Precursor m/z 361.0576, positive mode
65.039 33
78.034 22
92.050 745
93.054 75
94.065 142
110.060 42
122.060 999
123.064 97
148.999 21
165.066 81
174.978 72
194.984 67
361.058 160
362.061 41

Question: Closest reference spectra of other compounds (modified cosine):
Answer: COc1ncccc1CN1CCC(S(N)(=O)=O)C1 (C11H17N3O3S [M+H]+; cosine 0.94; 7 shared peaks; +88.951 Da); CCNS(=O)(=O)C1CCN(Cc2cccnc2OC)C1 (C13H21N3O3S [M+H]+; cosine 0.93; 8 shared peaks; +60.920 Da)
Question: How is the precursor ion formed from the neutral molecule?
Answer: [M+H]+
Question: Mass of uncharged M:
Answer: 360.0504
Question: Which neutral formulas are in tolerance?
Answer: C13H11F3N4O3S (-0.2 ppm), C13H14FN2O7P (-5.4 ppm), C18H11ClF2N2O2 (+7.3 ppm), C14H18FN2O2PS2 (-7.8 ppm); 157 CHNOPSFCl formulas within 10 ppm
Question: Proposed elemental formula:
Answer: C13H11F3N4O3S
Question: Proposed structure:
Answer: COc1ncccc1CNC(=O)C(=O)Nc1nc(C(F)(F)F)cs1
Question: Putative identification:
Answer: N'-[(2-methoxypyridin-3-yl)methyl]-N-[4-(trifluoromethyl)-1,3-thiazol-2-yl]ethanediamide
Question: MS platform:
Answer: Bruker timsTOF Pro 2
Question: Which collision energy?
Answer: stepped 20/40/60 eV
Question: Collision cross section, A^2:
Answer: 188.1
